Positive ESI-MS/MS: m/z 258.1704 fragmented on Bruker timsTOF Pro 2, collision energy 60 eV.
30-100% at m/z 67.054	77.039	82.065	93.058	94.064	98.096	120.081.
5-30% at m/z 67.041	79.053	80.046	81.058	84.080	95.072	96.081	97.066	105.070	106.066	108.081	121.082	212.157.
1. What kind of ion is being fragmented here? [M+H]+
2. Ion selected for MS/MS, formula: C13H24NO4+
3. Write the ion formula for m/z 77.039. C6H5+
4. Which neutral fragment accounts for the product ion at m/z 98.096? C7H12O4
5. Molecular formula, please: C13H23NO4
6. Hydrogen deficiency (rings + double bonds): 3
7. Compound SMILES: CC1CN(C(=O)C(C)(C)O)CC2(CCOCC2)O1
8. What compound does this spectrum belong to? 2-hydroxy-2-methyl-1-{2-methyl-1,9-dioxa-4-azaspiro[5.5]undecan-4-yl}propan-1-one
